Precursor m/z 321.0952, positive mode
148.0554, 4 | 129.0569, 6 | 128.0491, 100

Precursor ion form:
[M+H]+
Q: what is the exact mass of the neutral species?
320.0885
What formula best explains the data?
C15H11F3N4O
Does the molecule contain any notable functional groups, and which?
amide, benzene ring, pyridine, pyrazole, trifluoromethyl
Output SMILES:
N(C(=O)c1ccc2ncccc2c1)c1cn(C)nc1C(F)(F)F
Instrument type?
Orbitrap ID-X
Energy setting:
NCE 60%
